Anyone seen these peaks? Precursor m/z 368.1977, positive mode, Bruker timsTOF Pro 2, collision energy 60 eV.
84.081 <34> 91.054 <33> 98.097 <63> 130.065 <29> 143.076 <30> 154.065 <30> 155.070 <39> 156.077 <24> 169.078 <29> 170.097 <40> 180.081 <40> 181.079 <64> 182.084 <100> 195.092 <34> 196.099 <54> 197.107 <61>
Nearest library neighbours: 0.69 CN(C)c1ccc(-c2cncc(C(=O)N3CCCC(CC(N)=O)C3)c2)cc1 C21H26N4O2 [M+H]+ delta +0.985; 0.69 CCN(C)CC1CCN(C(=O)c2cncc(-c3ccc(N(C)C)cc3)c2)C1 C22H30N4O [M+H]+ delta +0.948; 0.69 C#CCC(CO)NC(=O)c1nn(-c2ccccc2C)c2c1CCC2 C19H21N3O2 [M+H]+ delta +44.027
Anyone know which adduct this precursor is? [M+H]+
Formulas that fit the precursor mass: C19H30NO4P (-2.2 ppm), C21H25N3O3 (+2.3 ppm), C17H31ClFNO4 (-5.8 ppm), C26H25NO (-8.7 ppm), C11H29N9OS2 (-8.8 ppm); 46 CHNOPSFCl formulas within 10 ppm
Composition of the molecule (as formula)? C21H25N3O3
Ion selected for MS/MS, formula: C21H26N3O3+
Interpreted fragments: 197.107 C13H13N2+; 196.099 C13H12N2+; 195.092 C13H11N2+; 182.084 C12H10N2+; 180.081 C13H10N+; 155.070 C8H11O3+; 98.097 C6H12N+; 84.081 C5H10N+
Name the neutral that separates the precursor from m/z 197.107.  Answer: C8H13NO3
Signature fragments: 84.081 = tetrahydropyridinium (piperidine type)
Functional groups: ester; amide; benzene ring; piperidine; pyrazole
What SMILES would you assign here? Cc1ccccc1-n1ncc(C(=O)OCC(=O)N2CCCCC2)c1C1CC1
